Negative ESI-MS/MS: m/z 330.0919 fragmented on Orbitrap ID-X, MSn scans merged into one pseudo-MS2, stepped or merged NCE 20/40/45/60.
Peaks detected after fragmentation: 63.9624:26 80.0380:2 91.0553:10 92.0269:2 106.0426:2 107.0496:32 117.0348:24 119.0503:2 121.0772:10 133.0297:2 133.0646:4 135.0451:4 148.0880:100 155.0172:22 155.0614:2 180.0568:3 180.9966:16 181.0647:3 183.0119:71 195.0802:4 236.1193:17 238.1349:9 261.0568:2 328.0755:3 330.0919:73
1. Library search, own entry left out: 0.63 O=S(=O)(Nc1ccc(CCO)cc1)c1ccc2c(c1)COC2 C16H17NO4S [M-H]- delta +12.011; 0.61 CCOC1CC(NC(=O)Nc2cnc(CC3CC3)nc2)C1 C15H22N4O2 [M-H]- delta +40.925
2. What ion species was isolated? [M-H]-
3. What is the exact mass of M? 331.0991
4. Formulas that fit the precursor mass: C16H17N3O3S (+0.3 ppm), C15H19ClFNO4 (+1.5 ppm), C10H23Cl2N5OS (-2.6 ppm), C17H10FN7 (+3.0 ppm); 34 CHNOPSFCl formulas within 5 ppm
5. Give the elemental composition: C16H17N3O3S
6. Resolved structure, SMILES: O=S(=O)(Nc1cnc(CC2CC2)nc1)c1ccc2c(c1)COC2
